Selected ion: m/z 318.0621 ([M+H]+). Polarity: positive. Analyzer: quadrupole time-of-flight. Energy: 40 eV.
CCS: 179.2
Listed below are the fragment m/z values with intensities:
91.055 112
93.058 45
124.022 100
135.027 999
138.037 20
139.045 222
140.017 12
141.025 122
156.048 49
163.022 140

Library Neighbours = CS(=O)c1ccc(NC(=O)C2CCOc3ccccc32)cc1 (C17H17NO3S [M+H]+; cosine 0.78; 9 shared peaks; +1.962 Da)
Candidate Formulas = C16H7N5O3 (-0.2 ppm), C16H15NO2S2 (+1.3 ppm), C10H15ClF3N3OS (-8.9 ppm); 65 CHNOPSFCl formulas within 10 ppm
Formula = C16H15NO2S2
Fragments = 163.022 C9H7OS+, 139.045 C7H9NS+, 135.027 C8H7S+
Groups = amide; thioether; benzene ring
Smiles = c1cccc2c1SCC2C(=O)Nc1ccc(S(C)=O)cc1
Name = N-(4-methanesulfinylphenyl)-2,3-dihydro-1-benzothiophene-3-carboxamide
